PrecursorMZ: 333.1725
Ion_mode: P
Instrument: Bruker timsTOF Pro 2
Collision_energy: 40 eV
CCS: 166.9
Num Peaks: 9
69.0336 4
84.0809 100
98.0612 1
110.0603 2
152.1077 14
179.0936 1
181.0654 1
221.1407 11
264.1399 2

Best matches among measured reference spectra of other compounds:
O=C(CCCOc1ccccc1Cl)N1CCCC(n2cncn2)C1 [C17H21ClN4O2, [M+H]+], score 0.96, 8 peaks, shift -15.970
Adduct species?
[M+H]+
Write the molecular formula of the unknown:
C17H21FN4O2
2D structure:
O=C(CCCOc1cccc(F)c1)N1CCCC(n2cncn2)C1
Record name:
4-(3-fluorophenoxy)-1-[3-(1H-1,2,4-triazol-1-yl)piperidin-1-yl]butan-1-one
